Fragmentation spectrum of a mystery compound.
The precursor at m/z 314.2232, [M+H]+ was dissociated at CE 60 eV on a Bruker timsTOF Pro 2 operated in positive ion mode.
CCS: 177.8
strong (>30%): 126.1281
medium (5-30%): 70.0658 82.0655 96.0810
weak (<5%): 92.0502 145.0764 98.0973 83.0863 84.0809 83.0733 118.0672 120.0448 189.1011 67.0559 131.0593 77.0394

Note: [M+H]+ assumed; M = 314.2232 - 1.0073 = 313.2159 Da.
A 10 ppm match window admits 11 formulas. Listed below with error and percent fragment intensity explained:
C19H27N3O +1.6 ppm, 99%
C17H32NO2P -3.6 ppm, 97%
C12H24FN9 +6.6 ppm, 96%
Note: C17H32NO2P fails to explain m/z 189.1011, but C19H27N3O accounts for it as C11H13N2O+.
Going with C19H27N3O here - most fragments fit it, +1.6 ppm off, RDBE 8.
Explaining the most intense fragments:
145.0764 C9H9N2+, loss of C10H19NO
126.1281 C8H16N+, loss of C11H12N2O
98.0973 C6H12N+, loss of C13H16N2O
96.0810 C6H10N+, loss of C13H18N2O
92.0502 C6H6N+, loss of C13H22N2O
82.0655 C5H8N+, loss of C14H20N2O
70.0658 C4H8N+, loss of C15H20N2O
Pieces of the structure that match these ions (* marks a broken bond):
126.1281 *C(C)C1CCN(C)CC1
98.0973 *C1CCN(C)CC1
96.0810 *C1CCN(C)CC1
92.0502 *Nc1cccc(*)c1
Formula C19H27N3O - structure Cc1nc(-c2cccc(NC(C)C3CCN(C)CC3)c2)oc1C.
Note: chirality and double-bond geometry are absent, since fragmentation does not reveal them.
